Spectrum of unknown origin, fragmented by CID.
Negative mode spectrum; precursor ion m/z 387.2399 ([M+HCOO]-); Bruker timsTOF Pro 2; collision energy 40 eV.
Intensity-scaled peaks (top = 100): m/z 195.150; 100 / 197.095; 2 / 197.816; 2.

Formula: C20H30N4O
Groups: amide, secondary amine, piperidine, pyrimidine
Smiles: Cc1ncc2c(n1)CCCC2NC(=O)C1CCCC1C1CCNCC1
